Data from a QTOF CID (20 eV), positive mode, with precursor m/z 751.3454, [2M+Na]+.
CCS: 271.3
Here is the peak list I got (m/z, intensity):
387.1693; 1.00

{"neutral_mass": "364.1787", "formula": "C22H24N2O3"}
